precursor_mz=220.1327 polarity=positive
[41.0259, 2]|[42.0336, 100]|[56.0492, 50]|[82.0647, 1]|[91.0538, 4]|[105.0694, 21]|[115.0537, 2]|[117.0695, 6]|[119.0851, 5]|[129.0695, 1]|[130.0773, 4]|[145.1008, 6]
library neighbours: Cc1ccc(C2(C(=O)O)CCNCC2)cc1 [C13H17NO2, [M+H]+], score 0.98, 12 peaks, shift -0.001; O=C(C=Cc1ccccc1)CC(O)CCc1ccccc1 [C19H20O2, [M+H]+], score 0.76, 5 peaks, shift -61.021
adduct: [M+H]+
neutral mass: 219.1259
formula: C13H17NO2
fragments: 145.1008 C11H13+; 117.0695 C9H9+; 105.0694 C8H9+; 56.0492 C3H6N+; 42.0336 C2H4N+
smiles: Cc1cccc(C2(C(=O)O)CCNCC2)c1
instrument: Orbitrap ID-X
collision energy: NCE 60
